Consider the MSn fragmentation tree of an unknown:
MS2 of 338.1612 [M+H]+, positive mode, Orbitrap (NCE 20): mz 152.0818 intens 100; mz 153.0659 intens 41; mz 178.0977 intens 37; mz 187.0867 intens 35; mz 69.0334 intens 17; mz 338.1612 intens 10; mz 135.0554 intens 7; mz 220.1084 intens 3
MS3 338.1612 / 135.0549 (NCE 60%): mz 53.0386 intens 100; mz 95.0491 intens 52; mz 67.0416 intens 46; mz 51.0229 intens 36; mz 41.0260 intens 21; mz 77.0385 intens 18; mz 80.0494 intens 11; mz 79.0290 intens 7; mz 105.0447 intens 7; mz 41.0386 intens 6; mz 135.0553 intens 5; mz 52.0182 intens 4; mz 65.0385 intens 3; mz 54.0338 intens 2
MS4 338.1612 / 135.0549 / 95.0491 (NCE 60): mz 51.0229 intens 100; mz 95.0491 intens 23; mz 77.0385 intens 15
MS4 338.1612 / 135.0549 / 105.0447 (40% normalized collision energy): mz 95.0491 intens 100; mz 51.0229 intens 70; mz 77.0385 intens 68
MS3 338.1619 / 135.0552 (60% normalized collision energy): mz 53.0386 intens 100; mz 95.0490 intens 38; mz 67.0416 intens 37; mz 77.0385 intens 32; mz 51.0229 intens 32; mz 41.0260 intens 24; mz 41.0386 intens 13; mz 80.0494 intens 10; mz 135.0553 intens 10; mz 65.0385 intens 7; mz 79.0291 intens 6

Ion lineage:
C18H20N5O2+, minus C11H13N3O gives C7H7N2O+, minus CN2 gives C6H7O+
C18H20N5O2+, minus C11H13N3O gives C7H7N2O+, minus CH2O gives C6H5N2+
formula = C18H19N5O2
smiles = CC(Cc1nc(-c2ccccc2)no1)NC(=O)c1n[nH]c2c1CCC2
